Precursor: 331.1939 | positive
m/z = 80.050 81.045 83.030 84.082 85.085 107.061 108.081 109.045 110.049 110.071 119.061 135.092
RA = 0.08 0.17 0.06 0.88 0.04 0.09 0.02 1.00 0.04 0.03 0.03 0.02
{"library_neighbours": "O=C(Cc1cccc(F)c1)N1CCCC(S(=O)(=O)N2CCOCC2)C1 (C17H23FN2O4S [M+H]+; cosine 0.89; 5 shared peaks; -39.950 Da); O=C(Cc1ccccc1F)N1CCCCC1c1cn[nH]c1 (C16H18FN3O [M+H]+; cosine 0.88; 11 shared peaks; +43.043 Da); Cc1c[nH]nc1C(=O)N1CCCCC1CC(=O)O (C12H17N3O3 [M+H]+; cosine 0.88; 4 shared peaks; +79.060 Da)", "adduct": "[M+H]+", "formula": "C18H23FN4O", "fragments": "109.045 C7H6F+; 84.082 C5H10N+; 81.045 C4H5N2+", "rdbe": "9", "name": "N-[1-(2-fluorophenyl)propan-2-yl]-2-(1H-pyrazol-4-yl)piperidine-1-carboxamide", "smiles": "CC(Cc1ccccc1F)NC(=O)N1CCCCC1c1cn[nH]c1", "instrument": "Bruker timsTOF Pro 2", "collision_energy": "60 eV", "ccs": "173.3"}
